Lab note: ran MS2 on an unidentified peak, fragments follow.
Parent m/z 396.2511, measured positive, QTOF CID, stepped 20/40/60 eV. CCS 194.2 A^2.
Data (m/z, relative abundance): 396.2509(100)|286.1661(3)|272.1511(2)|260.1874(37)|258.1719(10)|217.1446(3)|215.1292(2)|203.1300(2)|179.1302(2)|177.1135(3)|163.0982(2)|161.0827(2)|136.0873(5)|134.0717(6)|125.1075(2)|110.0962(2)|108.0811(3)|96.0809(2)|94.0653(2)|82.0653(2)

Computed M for [M+H]+: 396.2511 - 1.0073 = 395.2438
Candidates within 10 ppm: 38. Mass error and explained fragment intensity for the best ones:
C21H29N7O +1.2 ppm, 100%
C18H30FN7O2 -1.7 ppm, 95%
C19H34N5O2P -3.0 ppm, 95%
C20H33N3O5 +4.6 ppm, 92%
C18H33N7OS -7.4 ppm, 95%
Fragment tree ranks C21H29N7O first (+1.2 ppm, RDBE 11).
Major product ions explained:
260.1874 C14H22N5+, loss of C7H8N2O
258.1719 C14H20N5+, loss of C7H10N2O
136.0873 C7H10N3+, loss of C14H20N4O
134.0717 C7H8N3+, loss of C14H22N4O
108.0811 C7H10N+, loss of C14H20N6O
The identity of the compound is CN1CC2CN(c3cc4c(nn3)CCN(C(=O)NCC3(CC#N)CC3)C4)CC2C1, formula C21H29N7O.
